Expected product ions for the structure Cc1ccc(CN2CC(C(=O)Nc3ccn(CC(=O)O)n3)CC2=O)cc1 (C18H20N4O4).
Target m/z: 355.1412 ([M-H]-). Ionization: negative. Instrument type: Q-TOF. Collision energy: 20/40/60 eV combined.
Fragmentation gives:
**>30%** 98.024 [C4H4NO2-], 207.089 [C9H11N4O2-], 231.113 [C13H15N2O2-]
**5-30%** 178.060 [C8H8N3O2-], 214.087 [C13H12NO2-], 311.150 [C17H19N4O2-], 355.140 [C18H19N4O4-]
**<5%** 70.030 [C3H4NO-]
CCS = 183.1
